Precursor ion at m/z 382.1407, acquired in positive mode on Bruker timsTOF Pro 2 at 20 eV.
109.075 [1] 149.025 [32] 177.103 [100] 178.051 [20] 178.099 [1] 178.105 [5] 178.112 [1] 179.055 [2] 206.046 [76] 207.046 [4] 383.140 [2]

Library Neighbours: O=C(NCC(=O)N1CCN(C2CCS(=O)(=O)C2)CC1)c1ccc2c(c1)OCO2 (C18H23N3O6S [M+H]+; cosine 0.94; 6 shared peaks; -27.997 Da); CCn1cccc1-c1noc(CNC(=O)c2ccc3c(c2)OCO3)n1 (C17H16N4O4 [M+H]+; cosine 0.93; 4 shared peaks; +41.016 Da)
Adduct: [M+H]+
Formula: C20H19N3O5
Groups: amide; lactam; benzene ring
Smiles: O=C(CNC(=O)c1ccc2c(c1)OCO2)Nc1cccc(N2CCCC2=O)c1
